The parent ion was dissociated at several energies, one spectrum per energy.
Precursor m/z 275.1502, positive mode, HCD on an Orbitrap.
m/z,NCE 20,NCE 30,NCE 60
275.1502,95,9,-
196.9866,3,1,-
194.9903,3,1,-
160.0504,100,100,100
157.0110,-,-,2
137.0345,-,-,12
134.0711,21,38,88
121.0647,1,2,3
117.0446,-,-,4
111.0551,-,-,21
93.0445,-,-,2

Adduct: [M+H]+
Formula: C14H18N4O2
Smiles: C1CCOCC1(C)NC(=O)Nc1ccn2ccnc2c1
